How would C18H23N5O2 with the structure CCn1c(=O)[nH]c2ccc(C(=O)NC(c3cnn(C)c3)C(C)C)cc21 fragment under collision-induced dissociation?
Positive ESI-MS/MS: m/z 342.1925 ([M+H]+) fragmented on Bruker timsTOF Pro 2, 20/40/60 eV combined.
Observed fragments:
83.0613: 4
94.0650: 2
95.0611: 44
96.0816: 4
109.0767: 6
137.1080: 100
161.0722: 6
189.0665: 14
342.1933: 40
Collision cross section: 196.9
